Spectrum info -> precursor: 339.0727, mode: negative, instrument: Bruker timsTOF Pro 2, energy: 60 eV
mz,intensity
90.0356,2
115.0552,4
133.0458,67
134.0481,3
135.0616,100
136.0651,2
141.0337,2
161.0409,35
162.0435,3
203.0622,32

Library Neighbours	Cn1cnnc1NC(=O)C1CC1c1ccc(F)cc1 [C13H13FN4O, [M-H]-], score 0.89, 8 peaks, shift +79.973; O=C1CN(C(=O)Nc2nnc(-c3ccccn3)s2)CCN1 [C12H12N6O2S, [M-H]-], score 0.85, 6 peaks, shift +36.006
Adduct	[M-H]-
Formula	C17H13FN4OS
Groups	amide; benzene ring; pyridine; aryl fluoride
Smiles	O=C(Nc1nnc(-c2ccccn2)s1)C1CC1c1ccc(F)cc1
